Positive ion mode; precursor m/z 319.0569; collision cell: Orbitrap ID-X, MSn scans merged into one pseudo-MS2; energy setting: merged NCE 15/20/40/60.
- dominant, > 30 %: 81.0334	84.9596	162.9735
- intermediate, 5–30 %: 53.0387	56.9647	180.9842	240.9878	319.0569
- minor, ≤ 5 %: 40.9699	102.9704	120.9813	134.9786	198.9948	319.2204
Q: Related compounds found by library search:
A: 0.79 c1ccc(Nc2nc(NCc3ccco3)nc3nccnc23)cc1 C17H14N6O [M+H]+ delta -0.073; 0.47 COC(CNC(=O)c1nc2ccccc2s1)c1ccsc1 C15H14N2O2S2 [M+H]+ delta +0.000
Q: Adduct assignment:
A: [M+H]+
Q: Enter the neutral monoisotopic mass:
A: 318.0497
Q: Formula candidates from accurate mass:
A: C15H14N2O2S2 (-0.1 ppm), C13H8F2N6S (-0.9 ppm), C9H20Cl2N4S2 (-3.2 ppm), C8H11FN8OS2 (+4.7 ppm), C23H7FO (+4.8 ppm); 44 CHNOPSFCl formulas within 5 ppm
Q: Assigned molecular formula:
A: C15H14N2O2S2
Q: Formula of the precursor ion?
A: C15H15N2O2S2+
Q: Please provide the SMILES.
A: CSc1nc2sc3c(c2c(=O)n1Cc1ccco1)CCC3
